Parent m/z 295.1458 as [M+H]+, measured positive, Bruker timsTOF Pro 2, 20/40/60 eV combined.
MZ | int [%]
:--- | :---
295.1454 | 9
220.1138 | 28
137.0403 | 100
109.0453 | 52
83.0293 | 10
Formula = C15H19FN2O3
Smiles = Cc1cc(C(=O)N2CCC(C)(NCC(=O)O)C2)ccc1F
